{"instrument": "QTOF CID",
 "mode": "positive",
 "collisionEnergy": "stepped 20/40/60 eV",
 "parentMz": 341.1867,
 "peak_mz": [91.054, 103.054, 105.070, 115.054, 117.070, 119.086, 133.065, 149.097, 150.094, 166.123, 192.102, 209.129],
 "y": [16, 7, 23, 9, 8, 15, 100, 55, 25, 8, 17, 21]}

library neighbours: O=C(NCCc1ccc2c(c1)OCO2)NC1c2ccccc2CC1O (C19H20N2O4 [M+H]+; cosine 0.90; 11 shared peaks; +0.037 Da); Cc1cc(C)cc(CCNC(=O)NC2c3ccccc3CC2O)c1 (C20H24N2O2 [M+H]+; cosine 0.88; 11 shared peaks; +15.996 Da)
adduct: [M+H]+
formula: C20H24N2O3
diagnostic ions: 91.054 = benzyl/tropylium
smiles: COc1ccc(C)cc1CCNC(=O)NC1c2ccccc2CC1O
